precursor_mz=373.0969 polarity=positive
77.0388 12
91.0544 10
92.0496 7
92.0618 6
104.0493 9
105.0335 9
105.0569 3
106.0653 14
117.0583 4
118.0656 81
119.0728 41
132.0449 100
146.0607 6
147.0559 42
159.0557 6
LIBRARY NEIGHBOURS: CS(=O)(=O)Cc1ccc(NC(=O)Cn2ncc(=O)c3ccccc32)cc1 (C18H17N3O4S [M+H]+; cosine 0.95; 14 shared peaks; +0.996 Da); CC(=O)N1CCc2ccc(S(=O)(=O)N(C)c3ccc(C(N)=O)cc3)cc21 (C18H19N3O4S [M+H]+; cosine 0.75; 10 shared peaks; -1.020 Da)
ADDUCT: [M+H]+
NEUTRAL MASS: 372.0892
FORMULA: C17H16N4O4S
FRAGMENTS: 147.0559 C8H7N2O+; 132.0449 C8H6NO+; 119.0728 C8H9N+; 118.0656 C8H8N+; 106.0653 C7H8N+; 104.0493 C7H6N+; 91.0544 C7H7+; 77.0388 C6H5+
DIAGNOSTIC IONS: 91.0544 = benzyl/tropylium; 77.0388 = phenyl
SMILES: NS(=O)(=O)Cc1ccc(NC(=O)Cn2ncc(=O)c3ccccc32)cc1
INSTRUMENT: Bruker timsTOF Pro 2
COLLISION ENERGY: 60 eV
CCS: 170.7
